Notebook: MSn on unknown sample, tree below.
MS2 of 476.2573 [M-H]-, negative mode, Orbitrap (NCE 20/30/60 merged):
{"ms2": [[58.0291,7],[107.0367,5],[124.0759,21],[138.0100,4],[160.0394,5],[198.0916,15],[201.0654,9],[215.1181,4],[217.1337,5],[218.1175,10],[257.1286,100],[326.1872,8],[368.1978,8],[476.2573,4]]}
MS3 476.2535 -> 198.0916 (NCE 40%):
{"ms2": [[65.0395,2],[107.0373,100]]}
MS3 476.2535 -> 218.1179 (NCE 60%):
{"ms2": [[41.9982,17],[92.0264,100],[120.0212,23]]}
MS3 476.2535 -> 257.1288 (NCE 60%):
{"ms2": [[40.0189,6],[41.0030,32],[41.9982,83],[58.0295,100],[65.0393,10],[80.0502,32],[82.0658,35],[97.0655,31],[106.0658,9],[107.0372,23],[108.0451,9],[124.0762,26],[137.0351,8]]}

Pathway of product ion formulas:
C28H34N3O4- -(C15H22N2O3)-> C13H12NO-
C28H34N3O4- -(C15H18N2O2)-> C13H16NO2-
C28H34N3O4- -(C13H17NO2)-> C15H17N2O2-
- what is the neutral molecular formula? C28H35N3O4
- Which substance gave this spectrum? 1-ACETYL-N-BENZYL-4-(N-CYCLOPENTYL4-METHOXYBENZAMIDO)PIPERIDINE-4-CARBOXAMIDE
- Can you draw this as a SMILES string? COc1ccc(C(=O)N(C2CCCC2)C2(C(=O)NCc3ccccc3)CCN(C(C)=O)CC2)cc1
